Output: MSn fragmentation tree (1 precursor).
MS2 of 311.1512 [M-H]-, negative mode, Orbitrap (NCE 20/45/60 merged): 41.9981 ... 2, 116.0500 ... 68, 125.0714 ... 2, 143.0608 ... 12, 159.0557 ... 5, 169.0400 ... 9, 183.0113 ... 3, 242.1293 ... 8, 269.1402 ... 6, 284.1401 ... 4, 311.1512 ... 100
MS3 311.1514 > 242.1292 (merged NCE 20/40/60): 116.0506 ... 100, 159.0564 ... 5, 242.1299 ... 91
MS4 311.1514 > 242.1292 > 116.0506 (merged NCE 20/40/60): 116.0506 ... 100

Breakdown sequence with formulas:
C17H19N4O2- -(C3H3NO)-> C14H16N3O- -(C6H10N2O)-> C8H6N-
{"formula": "C17H20N4O2", "name": "N-(1-acetylpiperidin-4-yl)-2-(1H-pyrazol-4-yl)benzamide", "smiles": "C1CN(C(C)=O)CCC1NC(=O)c1ccccc1-c1cn[nH]c1"}
